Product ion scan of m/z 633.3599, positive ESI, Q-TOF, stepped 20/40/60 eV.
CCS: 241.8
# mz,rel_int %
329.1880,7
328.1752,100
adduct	[2M+Na]+
formula	C15H23N5O2
fragments	328.1752 C15H23N5NaO2+
